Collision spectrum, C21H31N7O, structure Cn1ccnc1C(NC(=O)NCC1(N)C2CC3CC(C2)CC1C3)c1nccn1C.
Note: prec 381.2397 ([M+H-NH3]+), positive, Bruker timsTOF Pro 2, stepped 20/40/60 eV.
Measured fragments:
SMALL PEAKS (<5%) | 110.0712 [C5H8N3+], 120.0550 [C6H6N3+], 134.0714, 136.0521 [C6H6N3O+], 148.0878, 160.0738, 192.1248 [C9H14N5+]
MID-SIZE PEAKS (5-30%) | 107.0607, 218.1040 [C10H12N5O+]
BIG PEAKS (>30%) | 175.0982 [C9H11N4+], 381.2406 [C21H29N6O+]
Collision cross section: 193.8
